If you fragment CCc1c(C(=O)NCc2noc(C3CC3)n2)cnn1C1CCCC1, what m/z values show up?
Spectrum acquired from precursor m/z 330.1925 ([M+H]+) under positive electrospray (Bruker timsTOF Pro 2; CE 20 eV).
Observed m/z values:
```
mz:123.056 ab:45 <C6H7N2O+>
mz:191.119 ab:100 <C11H15N2O+>
mz:262.130 ab:7 <C12H16N5O2+>
mz:330.193 ab:26 <C17H24N5O2+>
```
CCS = 190.3
